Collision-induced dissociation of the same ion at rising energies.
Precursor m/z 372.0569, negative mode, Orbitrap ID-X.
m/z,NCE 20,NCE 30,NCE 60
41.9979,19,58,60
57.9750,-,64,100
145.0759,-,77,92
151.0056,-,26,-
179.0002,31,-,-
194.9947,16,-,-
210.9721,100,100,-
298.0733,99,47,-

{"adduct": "[M-H]-", "fragments": "298.0733 C16H13ClN3O-; 210.9721 C8H4ClN2OS-; 179.0002 C8H4ClN2O-; 151.0056 C7H4ClN2-; 41.9979 CNO-", "formula": "C18H16ClN3O2S", "smiles": "Cc1ccc(C)c(N2C(=O)CSC2=NNC(=O)c2ccccc2Cl)c1"}
